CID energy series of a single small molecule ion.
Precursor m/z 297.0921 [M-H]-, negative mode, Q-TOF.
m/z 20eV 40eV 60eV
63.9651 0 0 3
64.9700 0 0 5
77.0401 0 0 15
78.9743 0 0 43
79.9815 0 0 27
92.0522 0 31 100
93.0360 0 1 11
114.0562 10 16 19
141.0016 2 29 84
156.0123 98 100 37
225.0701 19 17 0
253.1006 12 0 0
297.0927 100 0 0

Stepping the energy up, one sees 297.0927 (C13H17N2O4S-) lose its lead to 92.0522 (C6H6N-).
What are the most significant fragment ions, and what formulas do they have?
253.1006 C12H17N2O2S-; 225.0701 C10H13N2O2S-; 156.0123 C6H6NO2S-; 141.0016 C6H5O2S-; 114.0562 C5H8NO2-; 93.0360 C6H5O-; 92.0522 C6H6N-; 79.9815 H2NO2S-
Formula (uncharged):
C13H18N2O4S
Can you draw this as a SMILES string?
C(CNS(=O)(=O)c1ccccc1)N1CCCC1C(=O)O
